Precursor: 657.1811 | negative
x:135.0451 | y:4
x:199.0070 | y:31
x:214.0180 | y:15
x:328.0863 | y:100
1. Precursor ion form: [2M-H]-
2. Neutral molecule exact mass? 329.0933
3. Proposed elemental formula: C14H19NO6S
4. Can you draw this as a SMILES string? O1COc2cc(S(=O)(=O)NC(C(=O)O)C(C)CC)c(C)cc21
5. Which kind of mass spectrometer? Bruker timsTOF Pro 2
6. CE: 20/40/60 eV combined
7. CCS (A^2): 231.0
